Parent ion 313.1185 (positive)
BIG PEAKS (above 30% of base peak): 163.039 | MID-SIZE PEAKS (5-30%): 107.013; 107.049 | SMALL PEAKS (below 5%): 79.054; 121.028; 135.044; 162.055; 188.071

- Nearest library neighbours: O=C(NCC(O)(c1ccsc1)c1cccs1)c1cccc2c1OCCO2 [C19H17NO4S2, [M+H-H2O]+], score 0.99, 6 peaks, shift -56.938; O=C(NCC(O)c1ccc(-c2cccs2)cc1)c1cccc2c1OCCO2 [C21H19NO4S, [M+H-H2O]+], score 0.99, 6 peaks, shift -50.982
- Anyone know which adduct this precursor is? [M+H]+
- Predicted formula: C17H16N2O4
- Main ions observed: 163.039 C9H7O3+, 107.049 C7H7O+, 107.013 C6H3O2+
- What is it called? 4-{[1-(2,3-dihydro-1,4-benzodioxine-5-carbonyl)azetidin-3-yl]oxy}pyridine
- Annotated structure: O=C(c1cccc2c1OCCO2)N1CC(Oc2ccncc2)C1
- Instrument: Orbitrap ID-X
- Which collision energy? 60% (normalized)
